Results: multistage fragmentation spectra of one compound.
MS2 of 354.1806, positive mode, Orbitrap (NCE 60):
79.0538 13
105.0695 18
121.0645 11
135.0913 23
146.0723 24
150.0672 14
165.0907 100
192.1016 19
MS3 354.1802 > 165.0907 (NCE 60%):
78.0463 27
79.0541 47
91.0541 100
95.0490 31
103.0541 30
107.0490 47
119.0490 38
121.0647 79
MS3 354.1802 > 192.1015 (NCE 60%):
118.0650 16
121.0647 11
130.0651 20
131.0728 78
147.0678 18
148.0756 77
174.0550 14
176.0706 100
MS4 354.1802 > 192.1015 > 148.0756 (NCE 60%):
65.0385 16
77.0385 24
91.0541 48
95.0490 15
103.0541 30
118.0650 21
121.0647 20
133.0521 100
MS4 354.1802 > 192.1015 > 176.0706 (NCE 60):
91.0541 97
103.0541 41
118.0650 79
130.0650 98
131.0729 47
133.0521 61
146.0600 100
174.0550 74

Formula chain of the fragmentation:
C20H24N3O3+ -(C10H11N3O)-> C10H13O2+
C20H24N3O3+ -(C9H10N2O)-> C11H14NO2+ -(C2H4O)-> C9H10NO+
C20H24N3O3+ -(C9H10N2O)-> C11H14NO2+ -(CH4)-> C10H10NO2+
Adduct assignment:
[M+H]+
Which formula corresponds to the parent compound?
C20H23N3O3
Inferred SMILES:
COc1cc2c(cc1OC)CN(C(=O)c1cc3c(nn1)CCCC3)CC2
